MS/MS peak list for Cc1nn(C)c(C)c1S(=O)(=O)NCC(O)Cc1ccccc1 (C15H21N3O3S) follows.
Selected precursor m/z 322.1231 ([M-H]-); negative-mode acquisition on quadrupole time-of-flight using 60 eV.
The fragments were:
tall, 30-100%	109.078 [C6H9N2-]
medium, 5-30%	77.966 [NO2S-],94.054 [C5H6N2-],173.039 [C6H9N2O2S-],188.049 [C6H10N3O2S-]
short, 0-5%	63.965,78.973 [HNO2S-],107.061 [C6H7N2-]
